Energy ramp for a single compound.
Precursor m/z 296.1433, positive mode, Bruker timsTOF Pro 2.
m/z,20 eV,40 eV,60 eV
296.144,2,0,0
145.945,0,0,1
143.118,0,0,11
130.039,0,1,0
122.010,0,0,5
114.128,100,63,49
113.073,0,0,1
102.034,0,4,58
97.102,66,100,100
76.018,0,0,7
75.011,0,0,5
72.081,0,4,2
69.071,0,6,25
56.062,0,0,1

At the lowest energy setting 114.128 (C7H16N+) is the base peak; at the highest, 97.102 (C7H13+) is.
{"adduct": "[M+H]+", "fragments": "114.128 C7H16N+; 102.034 C7H4N+; 97.102 C7H13+", "formula": "C14H21N3O2S", "smiles": "CC(C)CC(C)(CN)NS(=O)(=O)c1ccc(C#N)cc1"}
